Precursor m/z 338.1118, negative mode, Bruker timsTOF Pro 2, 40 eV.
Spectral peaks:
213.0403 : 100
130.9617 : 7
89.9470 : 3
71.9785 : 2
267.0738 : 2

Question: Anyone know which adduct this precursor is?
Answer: [M-H]-
Question: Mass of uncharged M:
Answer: 339.1188
Question: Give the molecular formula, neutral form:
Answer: C14H21N5OS2
Question: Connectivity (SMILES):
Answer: c1(CC)nnc(C(C)Sc2nnc(NC3CCCCC3)s2)o1
Question: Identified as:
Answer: N-cyclohexyl-5-{[1-(5-ethyl-1,3,4-oxadiazol-2-yl)ethyl]sulfanyl}-1,3,4-thiadiazol-2-amine
